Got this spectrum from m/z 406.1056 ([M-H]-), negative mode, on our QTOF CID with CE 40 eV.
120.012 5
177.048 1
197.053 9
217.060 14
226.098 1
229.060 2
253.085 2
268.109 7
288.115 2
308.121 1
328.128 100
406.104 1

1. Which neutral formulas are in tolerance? C16H20F3N3O4S (+0.5 ppm), C20H20F2NO4P (+7.6 ppm), C12H22F4N5O2PS (-9.6 ppm); 175 CHNOPSFCl formulas within 10 ppm
2. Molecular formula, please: C16H20F3N3O4S
3. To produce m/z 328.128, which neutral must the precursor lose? CH2O2S
4. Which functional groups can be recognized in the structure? amide; sulfonamide; benzene ring; piperidine; trifluoromethyl
5. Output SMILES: CC(=O)Nc1ccc(NC(=O)C2CCCN(S(C)(=O)=O)C2)c(C(F)(F)F)c1
6. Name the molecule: N-[4-acetamido-2-(trifluoromethyl)phenyl]-1-methanesulfonylpiperidine-3-carboxamide
